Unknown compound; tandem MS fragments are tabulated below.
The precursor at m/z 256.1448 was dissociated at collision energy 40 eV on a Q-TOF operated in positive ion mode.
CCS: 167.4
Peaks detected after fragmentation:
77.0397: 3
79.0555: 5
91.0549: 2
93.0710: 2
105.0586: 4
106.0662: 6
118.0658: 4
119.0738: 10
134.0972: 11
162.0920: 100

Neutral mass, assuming [M+H]+: 256.1448 - 1.0073 = 255.1375 Da.
Taking C15H17N3O from the 10 candidates at 10 ppm (+1.4 ppm error, RDBE 9).
Interpretation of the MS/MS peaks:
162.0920 C10H12NO+, loss of C5H6N2
134.0972 C9H12N+, loss of C6H6N2O
119.0738 C8H9N+, loss of C7H9N2O
118.0658 C8H8N+, loss of C7H10N2O
106.0662 C7H8N+, loss of C8H10N2O
105.0586 C7H7N+, loss of C8H11N2O
79.0555 C6H7+, loss of C9H11N3O
Rough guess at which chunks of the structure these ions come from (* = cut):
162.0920 *C(=O)c1ccc(N(C)CC)cc1
134.0972 *c1ccc(N(C)CC)cc1
106.0662 *c1ccc(N(*)C)cc1
105.0586 *c1ccc(N(*)C)cc1
Our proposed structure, CCN(C)c1ccc(C(=O)Nc2cccnc2)cc1, matches the formula C15H17N3O.
